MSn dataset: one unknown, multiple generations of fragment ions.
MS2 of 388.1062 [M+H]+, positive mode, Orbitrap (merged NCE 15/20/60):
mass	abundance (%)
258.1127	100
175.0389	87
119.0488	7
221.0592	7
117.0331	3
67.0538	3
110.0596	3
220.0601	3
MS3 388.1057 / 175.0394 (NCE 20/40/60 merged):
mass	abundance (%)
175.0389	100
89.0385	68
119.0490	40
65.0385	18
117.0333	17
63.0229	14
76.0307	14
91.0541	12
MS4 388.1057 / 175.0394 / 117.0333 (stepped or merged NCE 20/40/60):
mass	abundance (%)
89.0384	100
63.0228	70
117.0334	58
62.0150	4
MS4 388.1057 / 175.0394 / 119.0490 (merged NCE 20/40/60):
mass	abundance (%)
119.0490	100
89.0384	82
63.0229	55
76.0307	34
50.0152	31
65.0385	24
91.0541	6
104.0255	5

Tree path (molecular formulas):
C19H19ClN3O4+, minus C9H12ClN3O gives C10H7O3+, minus C2H2O2 gives C8H5O+
C19H19ClN3O4+, minus C9H12ClN3O gives C10H7O3+, minus C2O2 gives C8H7O+
Which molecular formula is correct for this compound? C19H18ClN3O4
Best-matching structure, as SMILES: COc1cccc2cc(C(=O)N3CCCC(Oc4ncc(Cl)cn4)C3)oc12
